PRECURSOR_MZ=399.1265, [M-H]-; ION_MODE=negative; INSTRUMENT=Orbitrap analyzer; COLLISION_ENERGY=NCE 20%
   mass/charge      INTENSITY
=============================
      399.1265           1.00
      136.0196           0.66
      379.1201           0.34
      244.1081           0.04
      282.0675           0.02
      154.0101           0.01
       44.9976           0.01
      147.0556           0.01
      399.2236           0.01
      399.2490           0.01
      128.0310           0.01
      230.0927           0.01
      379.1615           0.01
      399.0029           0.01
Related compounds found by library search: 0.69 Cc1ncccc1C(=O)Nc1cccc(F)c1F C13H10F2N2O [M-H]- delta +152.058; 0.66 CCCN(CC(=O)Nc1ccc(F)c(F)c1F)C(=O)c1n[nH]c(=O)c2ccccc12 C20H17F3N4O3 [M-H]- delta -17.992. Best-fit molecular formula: C20H18F2N4O3. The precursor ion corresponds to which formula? C20H17F2N4O3-. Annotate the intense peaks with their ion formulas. 379.1201 C20H16FN4O3-, 244.1081 C13H14N3O2-. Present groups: amide, benzene ring, morpholine, pyrazole, aryl fluoride. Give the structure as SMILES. O=C(Cn1nc(C(=O)N2CCOCC2)c2ccccc21)Nc1ccc(F)cc1F. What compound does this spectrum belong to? N-(2,4-DIFLUOROPHENYL)-2-[3-(MORPHOLINE-4-CARBONYL)-1H-INDAZOL-1-YL]ACETAMIDE.
